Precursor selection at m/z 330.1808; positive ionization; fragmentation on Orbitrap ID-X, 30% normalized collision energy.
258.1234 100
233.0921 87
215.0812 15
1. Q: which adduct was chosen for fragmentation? [M+H]+
2. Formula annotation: C18H23N3O3
3. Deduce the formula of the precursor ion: C18H24N3O3+
4. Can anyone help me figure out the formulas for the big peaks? 258.1234 C14H16N3O2+; 215.0812 C12H11N2O2+
5. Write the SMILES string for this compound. COc1cccc(-c2nc(C(=O)N3CCOCC3(C)C)c(C)[nH]2)c1
